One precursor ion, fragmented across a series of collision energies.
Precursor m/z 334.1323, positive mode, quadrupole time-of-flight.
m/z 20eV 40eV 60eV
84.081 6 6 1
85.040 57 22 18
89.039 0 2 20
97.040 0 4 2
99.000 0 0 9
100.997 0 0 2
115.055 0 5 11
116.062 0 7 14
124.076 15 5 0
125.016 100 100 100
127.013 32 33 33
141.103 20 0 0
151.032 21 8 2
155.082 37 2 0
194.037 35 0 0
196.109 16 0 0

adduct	[M+H]+
formula	C17H20ClN3O2
smiles	Cc1noc(C(C)C)c1NC(=O)N1CCC1c1ccc(Cl)cc1
